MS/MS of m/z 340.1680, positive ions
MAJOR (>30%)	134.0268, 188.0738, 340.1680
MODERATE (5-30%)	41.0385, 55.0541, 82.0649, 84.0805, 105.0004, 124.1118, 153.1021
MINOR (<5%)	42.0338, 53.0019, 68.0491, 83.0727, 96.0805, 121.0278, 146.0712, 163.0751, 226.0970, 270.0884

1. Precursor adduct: [M+H]+
2. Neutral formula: C16H25N3O3S
3. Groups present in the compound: sulfonamide, pyrrolidine
4. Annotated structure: CC(C)(C)c1ccc(OCC2CCN(S(=O)(=O)C3CC3)C2)nn1
5. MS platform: Orbitrap ID-X
6. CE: merged NCE 20/30/60
